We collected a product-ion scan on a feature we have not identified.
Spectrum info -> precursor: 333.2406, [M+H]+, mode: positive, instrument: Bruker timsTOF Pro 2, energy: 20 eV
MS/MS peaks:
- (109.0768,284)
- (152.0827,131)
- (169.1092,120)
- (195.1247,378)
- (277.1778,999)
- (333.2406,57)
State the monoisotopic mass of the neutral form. 332.2325
Precursor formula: C17H29N6O+
Key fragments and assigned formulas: 277.1778 C13H21N6O+; 195.1247 C9H15N4O+; 169.1092 C7H13N4O+; 152.0827 C7H10N3O+; 109.0768 C6H9N2+
Composition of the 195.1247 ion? C9H15N4O+
Which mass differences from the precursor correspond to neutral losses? C4H8 (butene) to 277.1778
What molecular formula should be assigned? C17H28N6O
From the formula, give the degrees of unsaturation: 7
What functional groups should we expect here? urea, pyrazole
Predicted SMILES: c1c(C(C)NC(=O)Nc2cnn(CCC)c2)c(C)nn1C(C)(C)C
Which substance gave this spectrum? 1-[1-(1-tert-butyl-3-methyl-1H-pyrazol-4-yl)ethyl]-3-(1-propyl-1H-pyrazol-4-yl)urea
